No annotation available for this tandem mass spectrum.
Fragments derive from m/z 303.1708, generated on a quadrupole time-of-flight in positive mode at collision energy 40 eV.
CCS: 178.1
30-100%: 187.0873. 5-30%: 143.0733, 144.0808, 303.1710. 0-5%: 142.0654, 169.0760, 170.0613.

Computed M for [M+H]+: 303.1708 - 1.0073 = 302.1635
Filtering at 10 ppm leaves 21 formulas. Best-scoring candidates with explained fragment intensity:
C8H24FN6O3P +1.2 ppm, 91%
C17H22N2O3 +1.6 ppm, 100%
C15H19FN6 -6.6 ppm, 99%
Result: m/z 170.0613 explained (C11H8NO+, C17H22N2O3); not explained (C15H19FN6).
With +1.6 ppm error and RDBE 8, C17H22N2O3 fits the fragments better than the alternatives.
Here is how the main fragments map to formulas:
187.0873 C11H11N2O+, loss of C6H12O2
144.0808 C10H10N+, loss of C7H13NO3
143.0733 C10H9N+, loss of C7H14NO3
142.0654 C10H8N+, loss of C7H15NO3
Fragment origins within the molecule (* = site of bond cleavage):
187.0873 *NC(=O)c1ccc2nc(C)ccc2c1
144.0808 *c1ccc2nc(C)ccc2c1
143.0733 *c1ccc2nc(C)ccc2c1
142.0654 *c1ccc2nc(C)ccc2c1
Spectrum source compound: COCC(C)(CCO)NC(=O)c1ccc2nc(C)ccc2c1, C17H22N2O3.
Stereochemical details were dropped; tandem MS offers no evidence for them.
